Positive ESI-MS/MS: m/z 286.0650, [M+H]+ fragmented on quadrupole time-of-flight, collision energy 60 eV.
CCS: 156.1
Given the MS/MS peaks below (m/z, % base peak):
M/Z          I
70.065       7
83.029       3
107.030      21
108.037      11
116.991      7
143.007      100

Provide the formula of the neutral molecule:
C13H13ClFNO3
Predicted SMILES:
O=C(O)C1CCCN1C(=O)Cc1c(F)cccc1Cl
